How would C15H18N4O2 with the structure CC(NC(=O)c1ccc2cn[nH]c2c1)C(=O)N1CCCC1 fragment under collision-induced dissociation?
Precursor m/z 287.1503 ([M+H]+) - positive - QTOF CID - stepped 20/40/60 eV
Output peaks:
Ion m/z	INTENSITY (%)	assignment
72.0810	38	C4H10N+
90.0342	24	C6H4N+
98.0951	3
117.0459	50	C7H5N2+
126.0933	2	C7H12NO+
145.0405	100	C8H5N2O+
188.0826	22	C10H10N3O+
189.0903	2
216.0761	10
Ion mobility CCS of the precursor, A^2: 168.8
